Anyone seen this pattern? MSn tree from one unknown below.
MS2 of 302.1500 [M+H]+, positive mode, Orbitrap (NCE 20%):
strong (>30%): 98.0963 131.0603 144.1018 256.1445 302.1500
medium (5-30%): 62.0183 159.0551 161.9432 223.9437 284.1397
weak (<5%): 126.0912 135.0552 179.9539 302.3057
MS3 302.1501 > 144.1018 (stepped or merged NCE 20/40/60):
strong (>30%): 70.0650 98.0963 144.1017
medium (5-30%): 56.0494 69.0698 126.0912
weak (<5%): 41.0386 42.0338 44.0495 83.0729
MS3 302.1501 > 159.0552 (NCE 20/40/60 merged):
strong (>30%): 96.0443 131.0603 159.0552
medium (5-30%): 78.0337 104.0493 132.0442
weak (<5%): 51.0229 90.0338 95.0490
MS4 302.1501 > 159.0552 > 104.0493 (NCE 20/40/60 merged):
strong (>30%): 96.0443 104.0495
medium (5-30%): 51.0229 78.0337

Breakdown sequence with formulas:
C16H20N3O3+ -(C9H6N2O)-> C7H14NO2+
C16H20N3O3+ -(C7H13NO2)-> C9H7N2O+ -(C2HNO)-> C7H6N+
formula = C16H19N3O3
smiles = CC1(C(=O)O)CCCN(C(=O)Cc2cnn3ccccc23)C1
